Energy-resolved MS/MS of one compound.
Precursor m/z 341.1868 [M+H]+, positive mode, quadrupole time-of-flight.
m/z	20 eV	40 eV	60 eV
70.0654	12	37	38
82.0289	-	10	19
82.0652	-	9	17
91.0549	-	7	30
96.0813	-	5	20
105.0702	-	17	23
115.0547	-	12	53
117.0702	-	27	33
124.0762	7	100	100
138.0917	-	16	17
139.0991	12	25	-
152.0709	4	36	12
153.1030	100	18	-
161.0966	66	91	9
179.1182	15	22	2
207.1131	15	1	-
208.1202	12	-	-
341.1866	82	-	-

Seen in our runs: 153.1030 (C8H13N2O+) tops the low-energy scan, 124.0762 (C7H10NO+) tops the high-energy scan.
Which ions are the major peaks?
208.1202 C11H16N2O2+, 207.1131 C11H15N2O2+, 179.1182 C10H15N2O+, 161.0966 C11H13O+, 153.1030 C8H13N2O+, 139.0991 C8H13NO+, 138.0917 C8H12NO+, 124.0762 C7H10NO+
Which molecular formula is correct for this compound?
C20H24N2O3
What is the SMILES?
Cc1cc(C2CCCN2C(=O)C(C)Oc2ccc3c(c2)CCC3)on1
Identify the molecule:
2-(2,3-dihydro-1H-inden-5-yloxy)-1-[2-(3-methyl-1,2-oxazol-5-yl)pyrrolidin-1-yl]propan-1-one
